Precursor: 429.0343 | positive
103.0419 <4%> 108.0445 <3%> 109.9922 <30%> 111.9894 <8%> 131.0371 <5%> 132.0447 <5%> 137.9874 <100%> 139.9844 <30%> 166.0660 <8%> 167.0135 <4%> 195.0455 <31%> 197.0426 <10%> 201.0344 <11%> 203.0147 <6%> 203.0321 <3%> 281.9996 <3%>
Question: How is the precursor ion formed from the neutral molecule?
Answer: [M+H]+
Question: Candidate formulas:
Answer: C17H17ClN2O5S2 (+0.7 ppm), C18H12F4N2O2S2 (-1.4 ppm), C16H4ClF3N10 (+2.2 ppm), C11H18ClN6O4PS2 (+3.1 ppm), C16H18ClN4O2PS2 (-6.3 ppm); 342 CHNOPSFCl formulas within 10 ppm
Question: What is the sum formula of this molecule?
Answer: C17H17ClN2O5S2
Question: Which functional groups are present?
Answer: amide; sulfone; aniline nitrogen; sulfonamide; benzene ring; aryl chloride
Question: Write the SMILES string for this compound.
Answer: CS(=O)(=O)c1ccc(NS(=O)(=O)c2ccc(Cl)c(C(=O)N3CCC3)c2)cc1
Question: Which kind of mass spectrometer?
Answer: Bruker timsTOF Pro 2
Question: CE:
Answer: 60 eV
Question: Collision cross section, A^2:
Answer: 186.1
